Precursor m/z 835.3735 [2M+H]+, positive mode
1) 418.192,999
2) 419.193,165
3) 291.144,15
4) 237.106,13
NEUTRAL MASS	417.1835
FORMULA	C20H27N5O3S
SMILES	CC(C)c1ncc(C(=O)N2CCCC(n3ncc(N4CCOCC4)cc3=O)C2)s1
NAME	5-(morpholin-4-yl)-2-{1-[2-(propan-2-yl)-1,3-thiazole-5-carbonyl]piperidin-3-yl}-2,3-dihydropyridazin-3-one
INSTRUMENT	Bruker timsTOF Pro 2
COLLISION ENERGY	40 eV
CCS	287.3
